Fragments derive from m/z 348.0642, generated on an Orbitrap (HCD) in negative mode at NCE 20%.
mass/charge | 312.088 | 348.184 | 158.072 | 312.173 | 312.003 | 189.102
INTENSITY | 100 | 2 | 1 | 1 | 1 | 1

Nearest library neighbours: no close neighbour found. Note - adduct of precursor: [M+Cl]-. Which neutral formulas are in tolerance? C17H15NO5 (-0.7 ppm), C11H16N5O4P (+2.6 ppm), C10H15N7O3S (-2.9 ppm), C11H21Cl2N3O3 (-3.8 ppm), C18H11N5O (-5.0 ppm); 27 CHNOPSFCl formulas within 5 ppm. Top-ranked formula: C17H15NO5. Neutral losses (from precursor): ClH (hydrogen chloride) to 312.088. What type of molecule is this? Organoheterocyclic compounds / Isocoumarans. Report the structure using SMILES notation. COc1cc(OC)cc(C(=O)Nc2ccc3c(c2)COC3=O)c1. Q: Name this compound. 3,5-dimethoxy-N-(1-oxo-1,3-dihydro-2-benzofuran-5-yl)benzamide.
